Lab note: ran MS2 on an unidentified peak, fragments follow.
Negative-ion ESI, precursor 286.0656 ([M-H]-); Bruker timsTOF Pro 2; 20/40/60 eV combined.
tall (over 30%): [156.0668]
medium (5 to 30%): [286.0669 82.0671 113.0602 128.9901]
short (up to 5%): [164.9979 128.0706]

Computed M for [M-H]-: 286.0656 + 1.0073 = 287.0729
Formula: C13H15ClFNO3, +1.5 ppm, RDBE 6 (one of 39 candidates at 10 ppm).
Fragment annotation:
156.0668 C7H10NO3-, loss of C6H4ClF
128.9901 C6H3ClF-, loss of C7H11NO3
113.0602 C6H9O2-, loss of C7H5ClFNO
82.0671 C5H8N-, loss of C8H6ClFO3
Substructure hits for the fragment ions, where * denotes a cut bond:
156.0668 *C(=O)NC(CC(C)C)C(=O)O
128.9901 *c1c(F)cccc1Cl
113.0602 *C(CC(C)C)C(=O)O
82.0671 *NC(*)CC(C)C
Spectrum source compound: CC(C)CC(NC(=O)c1c(F)cccc1Cl)C(=O)O, C13H15ClFNO3.
